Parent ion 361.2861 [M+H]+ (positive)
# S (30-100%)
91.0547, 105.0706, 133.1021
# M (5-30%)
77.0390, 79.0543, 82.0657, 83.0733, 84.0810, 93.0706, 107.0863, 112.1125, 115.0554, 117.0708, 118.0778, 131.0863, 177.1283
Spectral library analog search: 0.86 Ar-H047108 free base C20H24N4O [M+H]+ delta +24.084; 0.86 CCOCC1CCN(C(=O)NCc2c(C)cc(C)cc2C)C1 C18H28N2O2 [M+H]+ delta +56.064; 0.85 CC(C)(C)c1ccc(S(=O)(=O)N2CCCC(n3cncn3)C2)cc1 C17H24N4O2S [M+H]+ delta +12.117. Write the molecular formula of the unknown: C22H36N2O2. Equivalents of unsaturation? 6. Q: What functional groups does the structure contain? amide, tertiary amine, benzene ring, piperidine. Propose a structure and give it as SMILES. CCN(CC)C1CCN(C(=O)C(C)Oc2cccc(C(C)(C)C)c2)CC1. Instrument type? Bruker timsTOF Pro 2. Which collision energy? 60 eV. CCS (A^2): 188.9.
